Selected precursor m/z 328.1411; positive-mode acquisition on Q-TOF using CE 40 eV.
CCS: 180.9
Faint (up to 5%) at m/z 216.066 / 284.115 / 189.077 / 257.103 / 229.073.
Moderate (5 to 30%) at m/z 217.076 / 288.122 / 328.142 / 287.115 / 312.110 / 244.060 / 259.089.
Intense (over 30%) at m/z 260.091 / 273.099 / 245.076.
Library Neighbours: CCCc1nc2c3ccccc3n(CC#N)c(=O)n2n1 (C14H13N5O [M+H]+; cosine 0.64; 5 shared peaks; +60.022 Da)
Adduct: [M+H]+
Candidate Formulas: C16H17N5O3 (+2.1 ppm), C14H22N3O4P (-3.0 ppm), C14H14FN9 (-5.5 ppm), C13H23F2NO4S (+6.8 ppm), C12H23ClFN3O4 (-7.0 ppm); 41 CHNOPSFCl formulas within 10 ppm
Formula: C16H17N5O3
Groups: methoxy; nitrile; benzene ring; pyrimidine
Name: 2-{8,9-dimethoxy-5-oxo-2-propyl-5H,6H-[1,2,4]triazolo[1,5-c]quinazolin-6-yl}acetonitrile
Smiles: CCCc1nc2c3cc(OC)c(OC)cc3n(CC#N)c(=O)n2n1
